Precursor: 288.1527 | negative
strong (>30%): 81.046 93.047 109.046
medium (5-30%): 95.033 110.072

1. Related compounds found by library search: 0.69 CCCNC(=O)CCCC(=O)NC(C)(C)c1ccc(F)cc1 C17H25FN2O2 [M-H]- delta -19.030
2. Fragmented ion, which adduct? [M-H]-
3. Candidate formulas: C16H20FN3O (+3.2 ppm), C10H22F3N3O3 (-4.7 ppm), C19H19N3 (+7.2 ppm), C11H20F5N3 (+7.7 ppm); 13 CHNOPSFCl formulas within 10 ppm
4. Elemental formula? C16H20FN3O
5. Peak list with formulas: 110.072 C5H8N3-, 109.046 C7H6F-, 81.046 C4H5N2-
6. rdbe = 8
7. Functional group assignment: amide; benzene ring; imidazole; aryl fluoride
8. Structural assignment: Cc1c[nH]c(CNC(=O)CC(C)Cc2cccc(F)c2)n1
9. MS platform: Bruker timsTOF Pro 2
10. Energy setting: 60 eV
11. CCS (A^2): 172.4
